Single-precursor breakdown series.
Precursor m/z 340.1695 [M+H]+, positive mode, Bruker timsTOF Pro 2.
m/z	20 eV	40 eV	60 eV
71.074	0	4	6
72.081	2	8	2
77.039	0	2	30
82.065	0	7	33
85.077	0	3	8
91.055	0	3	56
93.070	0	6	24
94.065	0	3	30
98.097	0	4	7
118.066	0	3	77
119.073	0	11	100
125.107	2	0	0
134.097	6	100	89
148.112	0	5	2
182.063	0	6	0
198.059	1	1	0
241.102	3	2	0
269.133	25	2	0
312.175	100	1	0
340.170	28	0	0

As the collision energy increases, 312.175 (C15H26N3O2S+) gives way to 119.073 (C8H9N+) as the dominant ion.
Question: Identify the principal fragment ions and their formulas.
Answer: 312.175 C15H26N3O2S+; 269.133 C13H21N2O2S+; 134.097 C9H12N+; 119.073 C8H9N+; 118.066 C8H8N+; 94.065 C6H8N+; 93.070 C7H9+; 91.055 C7H7+
Question: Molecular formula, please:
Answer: C16H25N3O3S
Question: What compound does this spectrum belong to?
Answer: (3R)-4-[3-(dimethylamino)-4-methylbenzenesulfonyl]-3-ethyl-1,4-diazepan-2-one
Question: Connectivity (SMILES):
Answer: CCC1C(=O)NCCCN1S(=O)(=O)c1ccc(C)c(N(C)C)c1
